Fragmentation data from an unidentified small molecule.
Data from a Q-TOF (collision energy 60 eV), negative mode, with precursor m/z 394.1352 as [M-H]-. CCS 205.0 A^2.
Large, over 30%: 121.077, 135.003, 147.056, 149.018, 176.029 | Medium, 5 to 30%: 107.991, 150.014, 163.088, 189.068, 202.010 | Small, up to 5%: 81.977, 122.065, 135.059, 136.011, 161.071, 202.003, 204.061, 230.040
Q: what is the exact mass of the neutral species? 395.1416. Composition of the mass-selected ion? C20H20N5O2S-. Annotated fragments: 149.018 C7H5N2S-, 135.003 C6H3N2S-, 121.077 C7H9N2-. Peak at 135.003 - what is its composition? C6H3N2S-. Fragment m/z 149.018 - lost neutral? C13H15N3O2. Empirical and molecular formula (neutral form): C20H21N5O2S. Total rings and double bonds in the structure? 13. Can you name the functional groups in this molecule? amide, aniline nitrogen, benzene ring, pyrrolidine, thiophene, pyrimidine. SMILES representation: C1CC(C(=O)Nc2cc(NC(C)=O)ccc2C)N(c2ncnc3sccc23)C1. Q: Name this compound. N-(5-acetamido-2-methylphenyl)-1-{thieno[2,3-d]pyrimidin-4-yl}pyrrolidine-2-carboxamide.
